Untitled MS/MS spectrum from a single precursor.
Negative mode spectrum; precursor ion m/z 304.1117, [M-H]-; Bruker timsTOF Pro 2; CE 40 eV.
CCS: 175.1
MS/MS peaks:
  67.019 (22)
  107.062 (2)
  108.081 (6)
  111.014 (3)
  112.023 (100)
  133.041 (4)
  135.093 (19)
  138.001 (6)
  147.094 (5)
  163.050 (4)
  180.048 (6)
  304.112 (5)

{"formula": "C15H19N3O2S", "smiles": "CCn1cc(C2OCCC2C(=O)Nc2cscc2C)cn1"}
